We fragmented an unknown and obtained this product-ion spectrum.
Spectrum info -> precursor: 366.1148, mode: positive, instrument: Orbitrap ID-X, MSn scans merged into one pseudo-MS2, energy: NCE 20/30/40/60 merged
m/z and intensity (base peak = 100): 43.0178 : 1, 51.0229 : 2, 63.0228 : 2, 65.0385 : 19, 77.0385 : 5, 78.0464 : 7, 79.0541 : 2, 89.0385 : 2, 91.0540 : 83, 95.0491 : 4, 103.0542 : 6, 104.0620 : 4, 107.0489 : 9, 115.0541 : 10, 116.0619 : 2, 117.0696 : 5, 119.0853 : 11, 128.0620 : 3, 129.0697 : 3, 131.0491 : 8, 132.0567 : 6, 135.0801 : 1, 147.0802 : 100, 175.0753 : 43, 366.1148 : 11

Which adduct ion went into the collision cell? [M+H-H2O]+
What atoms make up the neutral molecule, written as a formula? C21H21NO4S
Write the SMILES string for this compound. COc1ccccc1C1(C(=O)NCC(O)(c2ccsc2)c2ccco2)CC1
